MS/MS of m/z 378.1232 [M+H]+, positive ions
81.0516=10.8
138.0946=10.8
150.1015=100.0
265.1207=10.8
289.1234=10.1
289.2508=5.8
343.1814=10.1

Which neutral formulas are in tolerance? C16H19N5O4S (+0.4 ppm), C16H25ClFN3S2 (-0.9 ppm), C11H23ClF2N5O3P (-9.5 ppm), C13H15N9O5 (-9.8 ppm); 119 CHNOPSFCl formulas within 10 ppm. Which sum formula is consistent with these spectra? C16H19N5O4S. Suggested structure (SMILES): CCn1cc(C2CN(S(=O)(=O)c3ccc4[nH]c(=O)[nH]c4c3)CCO2)cn1. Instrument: Bruker timsTOF Pro 2. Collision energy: 20/40/60 eV combined. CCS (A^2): 214.3.
